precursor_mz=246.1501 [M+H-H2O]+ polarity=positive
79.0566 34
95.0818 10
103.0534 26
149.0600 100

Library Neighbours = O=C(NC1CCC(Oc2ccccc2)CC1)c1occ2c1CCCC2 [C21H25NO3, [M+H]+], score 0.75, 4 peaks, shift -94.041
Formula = C15H21NO3
Fragments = 149.0600 C9H9O2+; 103.0534 C8H7+
Name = 4-{[(2,3-dihydro-1,4-benzodioxin-5-yl)methyl]amino}cyclohexan-1-ol
Smiles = OC1CCC(NCc2cccc3c2OCCO3)CC1
Instrument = Bruker timsTOF Pro 2
Collision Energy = 40 eV
Ccs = 153.1
